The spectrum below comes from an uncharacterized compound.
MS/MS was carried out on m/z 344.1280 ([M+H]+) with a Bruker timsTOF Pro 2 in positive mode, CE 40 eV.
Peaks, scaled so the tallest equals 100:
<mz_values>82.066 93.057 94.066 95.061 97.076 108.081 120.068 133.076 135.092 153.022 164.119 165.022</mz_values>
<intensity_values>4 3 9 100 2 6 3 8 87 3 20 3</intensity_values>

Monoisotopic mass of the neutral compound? 343.1200. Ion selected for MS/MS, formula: C17H19ClN5O+. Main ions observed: 164.119 C9H14N3+; 135.092 C8H11N2+; 133.076 C8H9N2+; 120.068 C7H8N2+; 108.081 C7H10N+; 95.061 C5H7N2+; 94.066 C6H8N+; 82.066 C5H8N+. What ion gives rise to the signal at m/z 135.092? C8H11N2+. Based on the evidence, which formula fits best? C17H18ClN5O. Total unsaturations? 11. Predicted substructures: tertiary amine, benzene ring, pyrrolidine, pyrazole, aryl chloride. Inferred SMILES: Cn1cc(C2CCCN2Cc2nc(-c3cccc(Cl)c3)no2)cn1.
